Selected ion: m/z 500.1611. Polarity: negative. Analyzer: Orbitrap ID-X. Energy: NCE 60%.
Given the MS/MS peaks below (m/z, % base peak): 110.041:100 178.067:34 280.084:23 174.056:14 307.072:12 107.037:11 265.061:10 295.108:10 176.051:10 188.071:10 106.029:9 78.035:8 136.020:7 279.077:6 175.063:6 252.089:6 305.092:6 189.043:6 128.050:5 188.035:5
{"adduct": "[M-H]-", "neutral_mass": "501.1700", "candidate_formulas": "C25H24N7O3P (+1.1 ppm), C18H34Cl2FN7S2 (+1.1 ppm), C28H24FN3O5 (-3.2 ppm); 182 CHNOPSFCl formulas within 5 ppm", "formula": "C28H24FN3O5", "class": "Ethers", "smiles": "COc1cc2nccc(Oc3ccc(NC(=O)C4(C(=O)Nc5ccc(F)cc5)CC4)cc3)c2cc1OC", "name": "Cabozantinib"}
